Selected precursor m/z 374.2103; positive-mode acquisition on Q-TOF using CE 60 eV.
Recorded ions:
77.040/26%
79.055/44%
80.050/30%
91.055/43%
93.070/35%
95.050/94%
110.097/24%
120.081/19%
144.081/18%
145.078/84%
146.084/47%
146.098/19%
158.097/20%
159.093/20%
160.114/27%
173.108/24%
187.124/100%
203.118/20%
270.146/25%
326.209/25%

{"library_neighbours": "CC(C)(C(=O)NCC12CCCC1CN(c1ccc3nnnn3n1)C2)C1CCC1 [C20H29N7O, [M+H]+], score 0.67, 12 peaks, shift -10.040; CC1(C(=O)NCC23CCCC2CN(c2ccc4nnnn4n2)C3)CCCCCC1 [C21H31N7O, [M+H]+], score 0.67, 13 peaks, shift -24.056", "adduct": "[M+H]+", "formula": "C18H24FN7O", "fragments": "95.050 C6H7O+, 93.070 C7H9+, 91.055 C7H7+", "groups": "amide; pyrrolidine", "smiles": "O=C(NCC12CCCC1CN(c1ccc3nnnn3n1)C2)C1(F)CCCC1"}
